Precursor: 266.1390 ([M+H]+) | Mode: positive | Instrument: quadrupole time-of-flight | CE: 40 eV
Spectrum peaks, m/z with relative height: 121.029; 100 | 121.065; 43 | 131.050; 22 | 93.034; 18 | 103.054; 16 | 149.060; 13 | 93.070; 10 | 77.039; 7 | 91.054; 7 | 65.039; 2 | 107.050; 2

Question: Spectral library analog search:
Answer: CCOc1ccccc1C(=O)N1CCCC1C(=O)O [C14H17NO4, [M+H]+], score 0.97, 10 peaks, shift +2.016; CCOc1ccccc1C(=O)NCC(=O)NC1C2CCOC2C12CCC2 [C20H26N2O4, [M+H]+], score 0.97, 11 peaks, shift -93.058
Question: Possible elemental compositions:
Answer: C14H19NO4 (+1.2 ppm), C7H19N7O2S (-1.4 ppm), C12H21F2NOS (+2.0 ppm), C15H20FNS (+6.3 ppm), C7H16FN7O3 (+7.0 ppm); 12 CHNOPSFCl formulas within 10 ppm
Question: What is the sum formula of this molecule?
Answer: C14H19NO4
Question: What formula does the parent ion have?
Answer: C14H20NO4+
Question: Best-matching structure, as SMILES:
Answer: CCOc1ccccc1C(=O)NC(C(=O)O)C(C)C
